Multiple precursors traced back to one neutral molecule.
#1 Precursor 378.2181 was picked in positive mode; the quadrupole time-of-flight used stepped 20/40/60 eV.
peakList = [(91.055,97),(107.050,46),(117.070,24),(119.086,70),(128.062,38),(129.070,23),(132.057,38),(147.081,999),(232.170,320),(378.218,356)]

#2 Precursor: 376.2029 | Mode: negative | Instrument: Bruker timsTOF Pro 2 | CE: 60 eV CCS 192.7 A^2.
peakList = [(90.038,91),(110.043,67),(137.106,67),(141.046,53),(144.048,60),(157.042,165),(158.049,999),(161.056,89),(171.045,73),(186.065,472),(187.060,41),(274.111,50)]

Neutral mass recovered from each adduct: 377.2108 from 378.2181 as [M+H]+; 377.2102 from 376.2029 as [M-H]-.
FORMULA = C23H27N3O2
FRAGMENTS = from the [M-H]- precursor, 274.111 C18H14N2O-; 158.049 C9H6N2O-; 157.042 C9H5N2O-; 141.046 C9H5N2-
SMILES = c1ccc2nc(CN(CCc3ccc4c(c3)CCO4)C(C)CC)[nH]c(=O)c2c1
